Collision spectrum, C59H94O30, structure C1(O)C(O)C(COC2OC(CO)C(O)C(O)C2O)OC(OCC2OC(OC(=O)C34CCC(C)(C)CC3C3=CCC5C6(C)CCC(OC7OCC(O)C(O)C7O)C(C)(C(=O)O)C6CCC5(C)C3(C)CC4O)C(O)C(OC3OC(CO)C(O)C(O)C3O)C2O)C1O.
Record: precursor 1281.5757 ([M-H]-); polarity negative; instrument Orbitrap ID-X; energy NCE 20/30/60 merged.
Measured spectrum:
59.0135 / 41 | 71.0136 / 69 | 89.0242 / 100 | 101.0244 / 31 | 113.0244 / 35 | 119.0348 / 22 | 125.0243 / 85 | 131.0350 / 26 | 149.0459 / 26 | 179.0558 / 71 | 221.0661 / 31 | 383.1184 / 23 | 439.3202 / 49 | 633.3635 / 76
